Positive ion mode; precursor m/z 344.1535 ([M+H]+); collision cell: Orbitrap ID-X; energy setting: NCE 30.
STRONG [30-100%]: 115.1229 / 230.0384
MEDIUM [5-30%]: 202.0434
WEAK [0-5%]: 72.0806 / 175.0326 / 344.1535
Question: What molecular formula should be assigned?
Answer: C17H21N5OS
Question: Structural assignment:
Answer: CCN1CCN(C(c2ccccc2)c2sc3ncnn3c2O)CC1
